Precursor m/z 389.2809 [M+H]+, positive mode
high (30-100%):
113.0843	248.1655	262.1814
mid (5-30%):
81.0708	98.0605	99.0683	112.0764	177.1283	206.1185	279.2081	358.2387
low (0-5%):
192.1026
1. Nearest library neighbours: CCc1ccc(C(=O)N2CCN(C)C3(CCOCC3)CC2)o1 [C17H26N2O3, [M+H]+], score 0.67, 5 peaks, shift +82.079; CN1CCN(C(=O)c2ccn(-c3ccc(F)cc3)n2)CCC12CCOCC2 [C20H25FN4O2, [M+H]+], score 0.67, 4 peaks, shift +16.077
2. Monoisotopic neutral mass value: 388.2726
3. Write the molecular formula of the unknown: C23H36N2O3
4. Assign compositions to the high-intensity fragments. 262.1814 C16H24NO2+; 248.1655 C15H22NO2+; 113.0843 C6H11NO+
5. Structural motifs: amide; tertiary amine; benzene ring
6. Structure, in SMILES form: CC(Oc1cccc(C(C)(C)C)c1)C(=O)N1CCN(C)C2(CCOCC2)CC1
7. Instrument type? Bruker timsTOF Pro 2
8. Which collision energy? 40 eV
9. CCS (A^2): 193.4
